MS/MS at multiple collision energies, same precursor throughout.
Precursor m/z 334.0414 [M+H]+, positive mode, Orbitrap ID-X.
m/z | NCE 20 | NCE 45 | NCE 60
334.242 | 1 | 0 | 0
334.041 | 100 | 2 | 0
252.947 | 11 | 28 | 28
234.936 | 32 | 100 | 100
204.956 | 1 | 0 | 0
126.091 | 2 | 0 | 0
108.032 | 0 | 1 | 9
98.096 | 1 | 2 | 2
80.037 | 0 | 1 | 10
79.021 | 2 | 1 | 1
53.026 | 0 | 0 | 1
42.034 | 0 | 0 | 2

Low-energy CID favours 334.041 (C11H17IN3O+), whereas high-energy CID favours 234.936 (C5H4IN2O+).
Q: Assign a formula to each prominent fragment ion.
234.936 C5H4IN2O+, 80.037 C4H4N2+
MolecularFormula:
C11H16IN3O
Tentative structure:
n1c(C(=O)N2CCCCCC2)c(I)cn1C
